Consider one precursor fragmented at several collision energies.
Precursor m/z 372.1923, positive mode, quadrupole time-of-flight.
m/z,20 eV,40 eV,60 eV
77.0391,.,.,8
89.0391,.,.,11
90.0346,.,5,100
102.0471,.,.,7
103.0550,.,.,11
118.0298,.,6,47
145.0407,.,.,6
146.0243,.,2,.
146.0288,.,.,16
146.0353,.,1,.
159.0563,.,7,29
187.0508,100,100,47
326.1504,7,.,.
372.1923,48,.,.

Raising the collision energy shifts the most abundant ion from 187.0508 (C10H7N2O2+) to 90.0346 (C6H4N+).
adduct	[M+H]+
formula	C20H25N3O4
name	ethyl 3-{1-[4-(5-methyl-1,3,4-oxadiazol-2-yl)benzoyl]piperidin-3-yl}propanoate
smiles	CCOC(=O)CCC1CCCN(C(=O)c2ccc(-c3nnc(C)o3)cc2)C1
